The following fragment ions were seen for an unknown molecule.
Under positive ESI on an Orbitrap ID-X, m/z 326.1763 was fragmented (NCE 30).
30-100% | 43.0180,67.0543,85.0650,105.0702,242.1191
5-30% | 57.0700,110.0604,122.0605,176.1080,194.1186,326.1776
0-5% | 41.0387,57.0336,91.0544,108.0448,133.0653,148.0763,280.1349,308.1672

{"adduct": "[M+H]+", "fragments": "242.1191 C15H16NO2+, 105.0702 C8H9+, 85.0650 C5H9O+, 67.0543 C5H7+, 43.0180 C2H3O+", "formula": "C20H23NO3", "smiles": "O=C(CCc1ccccc1)Nc1ccc(OCC2CCCO2)cc1"}
